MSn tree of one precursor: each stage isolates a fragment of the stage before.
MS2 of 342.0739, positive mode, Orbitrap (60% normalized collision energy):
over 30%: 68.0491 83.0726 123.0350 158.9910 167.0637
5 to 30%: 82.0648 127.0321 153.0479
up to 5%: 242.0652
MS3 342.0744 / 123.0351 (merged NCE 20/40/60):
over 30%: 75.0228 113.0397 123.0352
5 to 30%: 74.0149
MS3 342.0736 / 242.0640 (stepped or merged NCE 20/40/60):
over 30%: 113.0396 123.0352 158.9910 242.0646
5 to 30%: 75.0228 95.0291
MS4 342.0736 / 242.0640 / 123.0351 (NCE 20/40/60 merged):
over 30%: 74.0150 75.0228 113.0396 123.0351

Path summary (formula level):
C14H17FN3O2S2+, minus C3H4N2S gives C11H13FNO2S+, minus C8H4F gives C3H9NO2S+
What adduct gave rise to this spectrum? [M+H]+
Neutral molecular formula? C14H16FN3O2S2
SMILES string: Cc1nnc(C2CCCN(S(=O)(=O)c3ccc(F)cc3)C2)s1
